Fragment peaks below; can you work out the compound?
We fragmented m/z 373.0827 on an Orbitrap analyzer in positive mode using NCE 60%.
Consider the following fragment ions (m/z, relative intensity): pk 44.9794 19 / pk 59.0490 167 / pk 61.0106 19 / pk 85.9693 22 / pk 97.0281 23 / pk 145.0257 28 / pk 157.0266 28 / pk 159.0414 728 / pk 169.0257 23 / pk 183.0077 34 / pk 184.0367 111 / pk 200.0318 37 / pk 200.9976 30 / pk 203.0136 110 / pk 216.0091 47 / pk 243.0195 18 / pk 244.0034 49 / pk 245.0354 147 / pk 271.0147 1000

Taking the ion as [M+H]+, the neutral mass is 373.0827 - 1.0073 = 372.0754 Da.
Formula: C16H15F3N2O3S, -0.3 ppm, RDBE 9 (one of 83 candidates at 5 ppm).
MS2 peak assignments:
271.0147 C11H6F3N2OS+, loss of C5H10O2
245.0354 C10H8F3N2S+, loss of C6H8O3
59.0490 C3H7O+, loss of C13H9F3N2O2S
Explained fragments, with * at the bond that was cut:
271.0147 *C(=O)Nc1nc(-c2c(F)cc(F)cc2F)c(C)s1
245.0354 *Nc1nc(-c2c(F)cc(F)cc2F)c(C)s1
Note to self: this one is CCC(C(=O)Nc1nc(-c2c(F)cc(F)cc2F)c(C)s1)C(=O)OC, C16H15F3N2O3S.
